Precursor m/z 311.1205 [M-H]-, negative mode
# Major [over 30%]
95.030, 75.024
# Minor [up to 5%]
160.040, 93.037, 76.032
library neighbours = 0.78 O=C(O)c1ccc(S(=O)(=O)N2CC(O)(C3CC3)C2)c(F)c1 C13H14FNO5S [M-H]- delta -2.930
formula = C18H17FN2O2
fragments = 95.030 C6H4F-, 76.032 C6H4-, 75.024 C6H3-
name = rac-2-fluoro-N-[(2R,3S)-6-oxo-2-phenylpiperidin-3-yl]benzamide
smiles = O=C1CCC(NC(=O)c2ccccc2F)C(c2ccccc2)N1
instrument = Bruker timsTOF Pro 2
collision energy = 60 eV
ccs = 174.9
